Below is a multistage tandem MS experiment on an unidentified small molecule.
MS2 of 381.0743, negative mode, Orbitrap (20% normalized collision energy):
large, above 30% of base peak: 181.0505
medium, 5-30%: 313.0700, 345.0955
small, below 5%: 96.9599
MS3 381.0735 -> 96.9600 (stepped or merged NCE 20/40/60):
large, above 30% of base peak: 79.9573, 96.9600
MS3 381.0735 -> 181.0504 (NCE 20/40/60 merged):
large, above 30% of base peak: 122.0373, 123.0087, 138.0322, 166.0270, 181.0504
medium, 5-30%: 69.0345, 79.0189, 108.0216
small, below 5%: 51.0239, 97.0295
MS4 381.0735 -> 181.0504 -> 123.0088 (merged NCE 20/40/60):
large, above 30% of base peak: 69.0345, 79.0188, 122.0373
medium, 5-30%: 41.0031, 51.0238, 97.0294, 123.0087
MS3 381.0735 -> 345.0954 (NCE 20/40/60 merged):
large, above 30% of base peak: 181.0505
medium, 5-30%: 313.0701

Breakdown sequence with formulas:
C18H18ClO7- -(C9H9ClO3)-> C9H9O4- -(C3H6O)-> C6H3O3-
C18H18ClO7- -(ClH)-> C18H17O7-
Adduct	[M+Cl]-
Formula	C18H18O7
Class	Benzophenones
Name	Monomethylsulochrin
Smiles	COC(=O)c1cc(O)cc(OC)c1C(=O)c1c(O)cc(C)cc1OC
